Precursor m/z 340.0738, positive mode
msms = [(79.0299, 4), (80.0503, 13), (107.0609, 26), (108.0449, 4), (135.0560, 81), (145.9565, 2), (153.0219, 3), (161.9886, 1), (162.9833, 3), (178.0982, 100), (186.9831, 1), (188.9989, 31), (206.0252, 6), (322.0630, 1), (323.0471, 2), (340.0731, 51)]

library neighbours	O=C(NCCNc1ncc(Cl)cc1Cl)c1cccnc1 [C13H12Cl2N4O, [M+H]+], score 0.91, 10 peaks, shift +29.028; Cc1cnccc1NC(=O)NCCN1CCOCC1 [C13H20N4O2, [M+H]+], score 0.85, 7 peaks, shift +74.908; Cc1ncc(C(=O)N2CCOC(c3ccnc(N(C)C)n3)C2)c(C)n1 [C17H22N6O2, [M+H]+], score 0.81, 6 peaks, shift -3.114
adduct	[M+H]+
neutral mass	339.0654
formula	C14H15Cl2N5O
precursor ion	C14H16Cl2N5O+
fragments	188.9989 C7H7Cl2N2+, 178.0982 C9H12N3O+, 135.0560 C7H7N2O+
groups	amide, pyridine, pyrimidine, aryl chloride
smiles	CCc1ncncc1C(=O)NCCNc1ncc(Cl)cc1Cl
instrument	Bruker timsTOF Pro 2
collision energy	stepped 20/40/60 eV
ccs	179.0
